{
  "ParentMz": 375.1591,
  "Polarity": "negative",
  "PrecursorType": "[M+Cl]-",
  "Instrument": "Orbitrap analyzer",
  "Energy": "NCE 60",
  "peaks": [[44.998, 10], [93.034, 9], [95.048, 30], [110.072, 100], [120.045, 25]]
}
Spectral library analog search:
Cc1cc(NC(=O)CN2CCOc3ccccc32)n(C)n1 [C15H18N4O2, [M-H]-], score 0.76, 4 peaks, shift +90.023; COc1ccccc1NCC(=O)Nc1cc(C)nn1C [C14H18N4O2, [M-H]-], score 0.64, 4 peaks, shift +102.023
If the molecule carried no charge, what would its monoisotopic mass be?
340.1899
Candidate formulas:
C19H24N4O2 (-0.7 ppm), C11H28N6O4S (+1.2 ppm), C14H25ClN8 (+1.8 ppm), C14H24F4N4O (+3.2 ppm); 18 CHNOPSFCl formulas within 5 ppm
Elemental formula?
C19H24N4O2
Major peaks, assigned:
120.045 C7H6NO-; 110.072 C5H8N3-; 95.048 C4H5N3-; 93.034 C6H5O-
Compound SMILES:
Cc1cc(NC(=O)NC2CC3(CCCC3)Oc3ccccc32)n(C)n1
